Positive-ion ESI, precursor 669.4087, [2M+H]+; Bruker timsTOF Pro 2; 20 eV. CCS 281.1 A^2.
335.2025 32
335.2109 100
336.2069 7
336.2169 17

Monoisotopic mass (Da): 334.2005
Which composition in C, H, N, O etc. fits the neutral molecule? C17H26N4O3
